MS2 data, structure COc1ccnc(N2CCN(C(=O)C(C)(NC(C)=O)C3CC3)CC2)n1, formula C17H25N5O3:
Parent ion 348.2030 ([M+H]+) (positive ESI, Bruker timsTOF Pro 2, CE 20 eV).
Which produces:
strong (>30%): 126.0920 195.1243
medium (5-30%): 84.0814 154.0867
weak (<5%): 152.0826 348.2023
